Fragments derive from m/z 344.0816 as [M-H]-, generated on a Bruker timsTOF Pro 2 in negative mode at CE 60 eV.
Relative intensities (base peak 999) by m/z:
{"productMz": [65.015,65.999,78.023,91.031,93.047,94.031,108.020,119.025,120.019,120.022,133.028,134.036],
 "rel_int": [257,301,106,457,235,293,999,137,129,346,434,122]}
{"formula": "C17H16ClN3O3", "smiles": "CC(c1ccccc1Cl)N(C(=O)c1cnc(C(=O)O)cn1)C1CC1"}
